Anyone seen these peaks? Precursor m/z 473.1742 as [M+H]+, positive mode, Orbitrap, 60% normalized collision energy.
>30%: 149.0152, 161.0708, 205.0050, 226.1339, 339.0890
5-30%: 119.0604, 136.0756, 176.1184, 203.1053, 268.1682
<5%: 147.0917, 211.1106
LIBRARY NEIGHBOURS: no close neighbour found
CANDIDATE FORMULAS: C24H28N2O6S (+0.2 ppm), C27H25ClN4O2 (+0.7 ppm), C16H33Cl2F3N4O2S (+3.4 ppm), C33H20N4 (-4.0 ppm); 155 CHNOPSFCl formulas within 5 ppm
FORMULA: C27H25ClN4O2
FRAGMENTS: 339.0890 C19H16ClN2O2+, 226.1339 C14H16N3+, 205.0050 C11H6ClO2+, 176.1184 C10H14N3+, 149.0152 C9H6Cl+, 147.0917 C9H11N2+, 119.0604 C7H7N2+
CLASS: Anilides
SMILES: O=C(c1ccc(-c2ccc(Cl)cc2)o1)N(Cc1ccccn1)c1ccc(N2CCNCC2)cc1
NAME: MK2-IN-1
